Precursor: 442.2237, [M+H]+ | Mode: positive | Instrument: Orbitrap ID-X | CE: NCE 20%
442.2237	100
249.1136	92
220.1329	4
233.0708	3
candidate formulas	C26H27N5O2 (-0.1 ppm), C18H37ClN3O5P (+1.1 ppm), C17H33ClFN5O5 (+2.3 ppm), C16H33F5N3O3P (-3.5 ppm); 53 CHNOPSFCl formulas within 5 ppm
formula	C26H27N5O2
groups	alcohol, tertiary amine, benzene ring, pyridine, piperazine, pyrimidine
smiles	OC(COc1ccccc1)CN1CCN(c2nc(-c3cccnc3)nc3ccccc23)CC1
